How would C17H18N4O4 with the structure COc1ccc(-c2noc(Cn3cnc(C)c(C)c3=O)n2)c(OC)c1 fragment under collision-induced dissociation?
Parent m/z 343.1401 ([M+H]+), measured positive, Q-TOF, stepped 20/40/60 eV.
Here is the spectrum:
productMz <- c(343.1410, 191.0821, 165.0663, 150.0558, 137.0714, 111.0683, 109.0767, 98.0606)
RelativeIntensity <- c(93.4, 12.8, 100.0, 13.5, 47.3, 9.2, 16.8, 13.0)
ion <- c("C17H19N4O4+", "C10H11N2O2+", "C8H9N2O2+", NA, "C7H9N2O+", NA, "C6H9N2+", NA)
